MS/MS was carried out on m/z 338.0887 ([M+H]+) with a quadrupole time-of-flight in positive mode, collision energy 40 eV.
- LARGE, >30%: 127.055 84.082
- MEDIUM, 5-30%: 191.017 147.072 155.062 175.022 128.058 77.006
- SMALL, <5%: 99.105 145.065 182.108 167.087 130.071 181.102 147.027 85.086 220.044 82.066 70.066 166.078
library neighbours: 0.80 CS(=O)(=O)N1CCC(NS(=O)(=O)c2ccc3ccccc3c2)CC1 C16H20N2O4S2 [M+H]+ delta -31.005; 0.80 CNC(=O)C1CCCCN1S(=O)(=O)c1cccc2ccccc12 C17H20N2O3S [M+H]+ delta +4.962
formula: C16H19NO3S2
fragments: 191.017 C10H7O2S+, 175.022 C10H7OS+, 147.072 C6H13NOS+, 127.055 C10H7+, 99.105 C6H13N+, 84.082 C5H10N+, 77.006 C2H5OS+
groups: sulfonamide; benzene ring
smiles: CC1(C)CN(S(=O)(=O)c2ccc3ccccc3c2)CCS1=O
